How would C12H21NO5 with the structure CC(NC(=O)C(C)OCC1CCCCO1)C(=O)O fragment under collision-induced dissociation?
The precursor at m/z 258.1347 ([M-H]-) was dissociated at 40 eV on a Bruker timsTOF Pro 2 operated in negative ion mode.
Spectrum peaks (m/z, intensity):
m/e | rel. int. | ion
:--- | :--- | :---
83.052 | 0.031 | C5H7O-
84.047 | 0.022 | C4H6NO-
85.065 | 0.033 | C5H9O-
88.042 | 1.000 | C3H6NO2-
98.061 | 0.179 | C5H8NO-
109.017 | 0.020 | C5H3NO2-
115.077 | 0.064 | C6H11O2-
258.136 | 0.034 | C12H20NO5-
